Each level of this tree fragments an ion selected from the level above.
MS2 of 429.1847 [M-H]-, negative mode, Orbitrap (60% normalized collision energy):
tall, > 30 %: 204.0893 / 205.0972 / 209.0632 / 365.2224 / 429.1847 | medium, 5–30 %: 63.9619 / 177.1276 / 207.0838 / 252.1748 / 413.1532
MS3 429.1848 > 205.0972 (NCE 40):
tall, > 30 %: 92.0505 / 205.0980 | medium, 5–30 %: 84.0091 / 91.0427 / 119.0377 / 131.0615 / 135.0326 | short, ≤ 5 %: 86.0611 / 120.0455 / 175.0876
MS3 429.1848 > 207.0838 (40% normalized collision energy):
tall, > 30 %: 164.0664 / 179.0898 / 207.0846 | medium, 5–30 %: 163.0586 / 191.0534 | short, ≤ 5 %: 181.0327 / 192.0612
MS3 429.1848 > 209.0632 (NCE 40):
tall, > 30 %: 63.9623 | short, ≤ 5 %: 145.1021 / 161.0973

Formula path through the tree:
C23H29N2O4S- -(C12H16O2S)-> C11H13N2O2-
C23H29N2O4S- -(C11H14N2O3)-> C12H15OS-
C23H29N2O4S- -(C12H16N2O2)-> C11H13O2S-
FORMULA	C23H30N2O4S
SMILES	Cc1cc(C(C)(C)C)cc(S(=O)(=O)Nc2ccc(C(=O)N3CCOCC3)cc2)c1C
